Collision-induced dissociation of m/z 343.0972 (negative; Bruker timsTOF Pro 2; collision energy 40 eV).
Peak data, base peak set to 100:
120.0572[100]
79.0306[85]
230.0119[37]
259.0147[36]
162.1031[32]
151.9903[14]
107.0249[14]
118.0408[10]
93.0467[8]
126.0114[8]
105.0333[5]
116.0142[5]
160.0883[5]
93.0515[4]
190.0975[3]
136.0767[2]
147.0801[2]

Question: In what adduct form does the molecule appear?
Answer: [M-H]-
Question: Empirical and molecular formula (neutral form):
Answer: C17H17ClN4O2
Question: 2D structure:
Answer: CC1CCN(C(=O)c2nccnc2C(=O)Nc2ccc(Cl)cc2)C1
